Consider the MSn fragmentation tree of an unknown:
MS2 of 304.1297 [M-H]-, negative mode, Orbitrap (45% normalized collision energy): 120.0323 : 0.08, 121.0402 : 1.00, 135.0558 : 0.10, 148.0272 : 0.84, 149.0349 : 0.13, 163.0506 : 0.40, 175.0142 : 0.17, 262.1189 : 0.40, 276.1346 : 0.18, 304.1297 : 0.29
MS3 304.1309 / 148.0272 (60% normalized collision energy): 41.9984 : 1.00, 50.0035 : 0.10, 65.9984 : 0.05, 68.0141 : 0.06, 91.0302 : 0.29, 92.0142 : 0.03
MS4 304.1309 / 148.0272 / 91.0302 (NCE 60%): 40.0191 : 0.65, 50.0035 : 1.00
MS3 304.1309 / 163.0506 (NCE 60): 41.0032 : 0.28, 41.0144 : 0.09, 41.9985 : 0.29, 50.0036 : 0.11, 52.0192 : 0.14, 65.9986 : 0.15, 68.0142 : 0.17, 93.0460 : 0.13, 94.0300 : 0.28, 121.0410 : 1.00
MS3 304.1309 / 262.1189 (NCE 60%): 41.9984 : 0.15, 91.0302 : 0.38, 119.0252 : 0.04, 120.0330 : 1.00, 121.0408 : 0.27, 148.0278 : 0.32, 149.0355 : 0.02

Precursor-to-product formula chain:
C15H18N3O4-, minus C8H14NO2 gives C7H4N2O2-, minus C2HO2 gives C5H3N2-
C15H18N3O4-, minus C7H11NO2 gives C8H7N2O2-
C15H18N3O4-, minus C2H2O gives C13H16N3O3-
Q: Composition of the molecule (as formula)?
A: C15H19N3O4
Q: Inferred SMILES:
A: C1COCCC1C(N)C(=O)Nc1ccc2c(c1)OCC(=O)N2
